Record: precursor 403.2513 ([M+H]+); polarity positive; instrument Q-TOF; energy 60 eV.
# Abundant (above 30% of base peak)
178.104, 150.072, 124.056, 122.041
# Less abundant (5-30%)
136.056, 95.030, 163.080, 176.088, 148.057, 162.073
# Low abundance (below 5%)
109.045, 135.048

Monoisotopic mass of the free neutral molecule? 402.2431
Which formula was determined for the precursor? C22H32FN4O2+
Determine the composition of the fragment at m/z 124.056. C7H7FN+
Any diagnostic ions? 109.045 = fluorobenzyl
Neutral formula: C22H31FN4O2
Identify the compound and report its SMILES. Fc1cccc(N2CCC(N(C)C(=O)CCCc3nc(C(C)(C)C)no3)CC2)c1
